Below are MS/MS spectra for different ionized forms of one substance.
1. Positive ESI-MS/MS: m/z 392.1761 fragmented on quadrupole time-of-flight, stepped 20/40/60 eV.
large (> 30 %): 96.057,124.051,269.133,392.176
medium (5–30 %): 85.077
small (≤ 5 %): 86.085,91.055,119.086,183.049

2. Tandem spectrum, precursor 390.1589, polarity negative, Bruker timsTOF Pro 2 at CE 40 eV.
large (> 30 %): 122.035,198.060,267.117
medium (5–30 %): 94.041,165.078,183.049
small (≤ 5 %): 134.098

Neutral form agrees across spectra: 391.1688 from 392.1761 as [M+H]+, 391.1662 from 390.1589 as [M-H]-.
1. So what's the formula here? C18H25N5O3S
2. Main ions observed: from the [M-H]- precursor, 267.117 C13H19N2O2S-, 198.060 C9H12NO2S-, 183.049 C9H11O2S-, 165.078 C7H9N4O-, 122.035 C5H4N3O-
3. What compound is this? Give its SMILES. CC(C)c1ccc(S(=O)(=O)N2CCN(C(=O)CCc3nnc[nH]3)CC2)cc1
4. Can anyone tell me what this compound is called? 1-{4-[4-(propan-2-yl)benzenesulfonyl]piperazin-1-yl}-3-(4H-1,2,4-triazol-3-yl)propan-1-one
